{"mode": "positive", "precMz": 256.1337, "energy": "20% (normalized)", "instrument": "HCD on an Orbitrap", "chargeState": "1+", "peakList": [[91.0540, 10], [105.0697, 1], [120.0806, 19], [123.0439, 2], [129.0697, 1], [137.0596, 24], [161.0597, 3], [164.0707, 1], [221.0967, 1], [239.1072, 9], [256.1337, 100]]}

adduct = [M+H]+
formula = C16H17NO2
fragments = 137.0596 C8H9O2+, 120.0806 C8H10N+, 91.0540 C7H7+
class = Organoheterocyclic compounds / Benzazepines
smiles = Oc1cc2c(cc1O)C(c1ccccc1)CNCC2
